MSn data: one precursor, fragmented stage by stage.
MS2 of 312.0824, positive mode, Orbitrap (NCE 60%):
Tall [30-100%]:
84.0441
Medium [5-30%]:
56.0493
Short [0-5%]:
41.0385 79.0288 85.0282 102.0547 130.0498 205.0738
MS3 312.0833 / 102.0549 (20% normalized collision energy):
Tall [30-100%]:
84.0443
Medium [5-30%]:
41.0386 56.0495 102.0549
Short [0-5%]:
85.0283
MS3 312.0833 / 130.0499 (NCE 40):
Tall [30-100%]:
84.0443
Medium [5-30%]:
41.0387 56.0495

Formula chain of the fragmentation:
C12H14N3O7+, minus C8H6N2O5 gives C4H8NO2+
C12H14N3O7+, minus C7H6N2O4 gives C5H8NO3+
Q: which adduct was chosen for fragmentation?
[M+H]+
Elemental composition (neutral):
C12H13N3O7
Putative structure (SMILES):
NC(CCC(=O)Nc1ccc([N+](=O)[O-])c(C(=O)O)c1)C(=O)O
